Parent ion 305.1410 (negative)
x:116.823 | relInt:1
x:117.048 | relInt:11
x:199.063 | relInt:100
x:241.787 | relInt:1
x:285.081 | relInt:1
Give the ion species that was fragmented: [M-H]-
MolecularFormula: C18H18N4O
Give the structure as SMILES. Cc1nc(-c2cccc(NC(=O)C(C)c3ccccc3)c2)n[nH]1
Instrument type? Bruker timsTOF Pro 2
Energy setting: 40 eV
Collision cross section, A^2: 189.6
